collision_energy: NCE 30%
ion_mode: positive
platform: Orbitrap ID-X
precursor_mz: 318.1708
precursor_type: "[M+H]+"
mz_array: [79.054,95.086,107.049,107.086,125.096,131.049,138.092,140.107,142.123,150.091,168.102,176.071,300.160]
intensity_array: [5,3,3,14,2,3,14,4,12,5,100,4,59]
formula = C18H23NO4
smiles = O=C(O)C(CC(=O)N1CCC2(CCOCC2)C1)c1ccccc1
